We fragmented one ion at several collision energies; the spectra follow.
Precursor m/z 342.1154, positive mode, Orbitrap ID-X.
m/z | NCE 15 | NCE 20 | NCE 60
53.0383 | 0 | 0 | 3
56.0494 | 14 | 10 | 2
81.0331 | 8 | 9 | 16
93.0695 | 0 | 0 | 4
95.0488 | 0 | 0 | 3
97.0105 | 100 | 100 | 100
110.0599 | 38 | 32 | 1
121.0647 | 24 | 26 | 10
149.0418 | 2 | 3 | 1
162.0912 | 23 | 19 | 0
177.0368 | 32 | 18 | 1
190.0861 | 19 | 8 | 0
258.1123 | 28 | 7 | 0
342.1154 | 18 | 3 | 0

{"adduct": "[M+H]+", "fragments": "258.1123 C15H16NO3+; 190.0861 C11H12NO2+; 177.0368 C10H9OS+; 162.0912 C10H12NO+; 121.0647 C8H9O+; 110.0599 C6H8NO+; 97.0105 C5H5S+; 81.0331 C5H5O+", "formula": "C19H19NO3S", "smiles": "CC(Oc1ccccc1)C(=O)N(Cc1ccoc1)Cc1cccs1"}
